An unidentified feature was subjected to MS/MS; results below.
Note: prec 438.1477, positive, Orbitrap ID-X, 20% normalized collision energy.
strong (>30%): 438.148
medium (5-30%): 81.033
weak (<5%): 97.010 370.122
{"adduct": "[M+H]+", "formula": "C23H23N3O4S", "smiles": "COc1ccc(OC)c(-c2cc(C(=O)N(Cc3ccsc3)Cc3ccco3)n(C)n2)c1"}
